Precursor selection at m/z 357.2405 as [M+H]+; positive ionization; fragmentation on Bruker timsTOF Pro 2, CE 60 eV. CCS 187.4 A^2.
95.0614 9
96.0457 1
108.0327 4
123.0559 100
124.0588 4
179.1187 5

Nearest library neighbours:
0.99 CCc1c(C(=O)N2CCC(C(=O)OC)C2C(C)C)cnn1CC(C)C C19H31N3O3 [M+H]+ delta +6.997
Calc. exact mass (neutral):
356.2325
Which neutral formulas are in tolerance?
C19H28N6O (+2.1 ppm), C15H33FN2O6 (+2.7 ppm), C13H30F2N6O3 (-4.3 ppm); 26 CHNOPSFCl formulas within 10 ppm
Formula:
C19H28N6O
Groups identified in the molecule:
amide; piperidine; pyrazole; pyrimidine
Give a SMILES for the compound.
CCc1c(C(=O)N2CCCC(c3ccnc(N)n3)C2)cnn1CC(C)C
Identify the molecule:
4-{1-[5-ethyl-1-(2-methylpropyl)-1H-pyrazole-4-carbonyl]piperidin-3-yl}pyrimidin-2-amine
